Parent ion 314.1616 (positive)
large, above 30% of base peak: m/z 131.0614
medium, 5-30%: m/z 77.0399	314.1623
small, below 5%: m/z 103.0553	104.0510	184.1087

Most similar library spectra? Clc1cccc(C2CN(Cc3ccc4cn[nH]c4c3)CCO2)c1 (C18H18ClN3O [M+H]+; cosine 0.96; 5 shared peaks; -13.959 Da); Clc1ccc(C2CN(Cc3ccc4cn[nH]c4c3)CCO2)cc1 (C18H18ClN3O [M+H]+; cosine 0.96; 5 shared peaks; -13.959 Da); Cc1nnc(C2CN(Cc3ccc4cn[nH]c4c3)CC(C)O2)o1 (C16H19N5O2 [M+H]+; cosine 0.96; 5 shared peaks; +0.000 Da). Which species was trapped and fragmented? [M+H]+. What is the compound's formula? C16H19N5O2. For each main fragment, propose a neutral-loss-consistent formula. 184.1087 C8H14N3O2+; 131.0614 C8H7N2+; 77.0399 C6H5+. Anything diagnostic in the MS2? 77.0399 = phenyl. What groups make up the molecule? secondary amine; benzene ring; pyrazole. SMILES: Cc1noc(C2CCC(CNCc3ccc4cn[nH]c4c3)O2)n1. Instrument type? Bruker timsTOF Pro 2. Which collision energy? stepped 20/40/60 eV. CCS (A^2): 174.3.
